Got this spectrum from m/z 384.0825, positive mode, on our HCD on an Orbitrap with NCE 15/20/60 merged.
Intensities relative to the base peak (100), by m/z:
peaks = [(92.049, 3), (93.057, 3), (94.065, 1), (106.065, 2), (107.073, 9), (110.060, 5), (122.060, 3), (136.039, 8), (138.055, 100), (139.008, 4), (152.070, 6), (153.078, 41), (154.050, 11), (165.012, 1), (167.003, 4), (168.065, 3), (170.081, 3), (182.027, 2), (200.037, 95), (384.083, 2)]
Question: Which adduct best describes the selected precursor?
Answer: [M+H]+
Question: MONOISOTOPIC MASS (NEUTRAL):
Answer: 383.0751
Question: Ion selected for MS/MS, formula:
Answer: C16H16F2N3O4S+
Question: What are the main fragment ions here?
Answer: 200.037 C8H10NO3S+, 167.003 C7H5NO2S+, 153.078 C8H11NO2+, 152.070 C8H10NO2+, 138.055 C7H8NO2+, 136.039 C7H6NO2+, 110.060 C6H8NO+, 107.073 C7H9N+
Question: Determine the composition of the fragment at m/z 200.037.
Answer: C8H10NO3S+
Question: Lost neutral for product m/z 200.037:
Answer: C8H6F2N2O
Question: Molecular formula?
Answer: C16H15F2N3O4S
Question: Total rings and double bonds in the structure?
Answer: 10
Question: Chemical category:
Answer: Benzimidazoles / Sulfinylbenzimidazoles
Question: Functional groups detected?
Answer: methoxy; benzene ring; pyridine; imidazole
Question: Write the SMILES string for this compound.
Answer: COc1ccnc(C[S+]([O-])c2nc3ccc(OC(F)F)cc3[nH]2)c1OC
Question: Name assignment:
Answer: pantoprazole
